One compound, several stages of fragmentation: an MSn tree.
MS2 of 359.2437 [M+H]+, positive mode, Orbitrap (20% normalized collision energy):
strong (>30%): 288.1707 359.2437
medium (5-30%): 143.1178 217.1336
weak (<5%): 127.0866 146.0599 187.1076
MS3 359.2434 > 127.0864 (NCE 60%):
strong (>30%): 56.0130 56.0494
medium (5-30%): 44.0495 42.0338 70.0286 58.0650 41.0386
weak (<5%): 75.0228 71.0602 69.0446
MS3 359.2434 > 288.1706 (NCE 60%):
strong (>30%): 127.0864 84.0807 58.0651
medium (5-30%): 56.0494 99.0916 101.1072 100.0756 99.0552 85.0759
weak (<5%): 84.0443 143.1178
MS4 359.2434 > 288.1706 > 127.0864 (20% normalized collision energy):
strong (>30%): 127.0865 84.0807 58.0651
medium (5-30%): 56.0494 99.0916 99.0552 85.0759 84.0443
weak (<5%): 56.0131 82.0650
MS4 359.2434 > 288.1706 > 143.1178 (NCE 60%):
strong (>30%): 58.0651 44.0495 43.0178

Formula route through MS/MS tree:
C20H31N4O2+ -(C14H20N2O)-> C6H11N2O+
C20H31N4O2+ -(C4H9N)-> C16H22N3O2+ -(C10H11NO)-> C6H11N2O+
C20H31N4O2+ -(C4H9N)-> C16H22N3O2+ -(C9H7NO)-> C7H15N2O+
Molecular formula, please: C20H30N4O2. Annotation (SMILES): c1(C(CNC(=O)N2CCCN(C(C)=O)CC2)N2CCCC2)ccccc1.
